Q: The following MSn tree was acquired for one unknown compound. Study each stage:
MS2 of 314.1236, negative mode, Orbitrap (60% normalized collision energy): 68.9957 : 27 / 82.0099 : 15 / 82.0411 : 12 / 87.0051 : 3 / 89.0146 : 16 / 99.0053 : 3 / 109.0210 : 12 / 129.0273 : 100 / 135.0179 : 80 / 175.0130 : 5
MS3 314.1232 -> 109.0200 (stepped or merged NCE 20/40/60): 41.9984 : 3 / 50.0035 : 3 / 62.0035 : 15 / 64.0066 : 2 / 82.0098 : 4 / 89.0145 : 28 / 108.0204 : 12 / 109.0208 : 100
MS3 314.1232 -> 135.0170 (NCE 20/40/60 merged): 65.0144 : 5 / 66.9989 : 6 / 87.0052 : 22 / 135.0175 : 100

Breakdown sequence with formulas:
C13H15F3N5O- -(C8H13F2N3O)-> C5H2FN2-
C13H15F3N5O- -(C9H13N3O)-> C4H2F3N2-
- Which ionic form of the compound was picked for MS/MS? [M-H]-
- What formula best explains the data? C13H16F3N5O
- Structure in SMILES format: CCCCn1nccc1NC(=O)Cn1ccc(C(F)(F)F)n1
